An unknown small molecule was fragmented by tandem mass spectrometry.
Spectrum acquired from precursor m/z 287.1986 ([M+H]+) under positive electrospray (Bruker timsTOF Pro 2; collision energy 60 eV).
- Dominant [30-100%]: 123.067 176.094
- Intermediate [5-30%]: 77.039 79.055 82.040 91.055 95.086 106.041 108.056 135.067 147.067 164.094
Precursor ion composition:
C15H23N6+
Give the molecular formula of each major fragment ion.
176.094 C8H10N5+; 164.094 C7H10N5+; 147.067 C7H7N4+; 135.067 C6H7N4+; 95.086 C7H11+; 91.055 C7H7+; 79.055 C6H7+; 77.039 C6H5+
What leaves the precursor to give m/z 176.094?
C7H13N
Which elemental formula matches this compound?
C15H22N6
Which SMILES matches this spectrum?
Cc1cc(N2CC3CCCC3(CN)C2)n2nc(C)nc2n1
